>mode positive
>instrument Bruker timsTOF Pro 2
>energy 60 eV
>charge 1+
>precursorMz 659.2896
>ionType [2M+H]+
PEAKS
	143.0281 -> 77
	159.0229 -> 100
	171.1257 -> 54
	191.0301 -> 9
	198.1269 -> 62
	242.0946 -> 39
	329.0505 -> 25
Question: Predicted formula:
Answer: C14H23N3O4S
Question: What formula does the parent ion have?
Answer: C28H47N6O8S2+
Question: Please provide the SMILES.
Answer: Cc1c(S(=O)(=O)N2CC(C)(C)OC3(CCOC3)C2)cnn1C
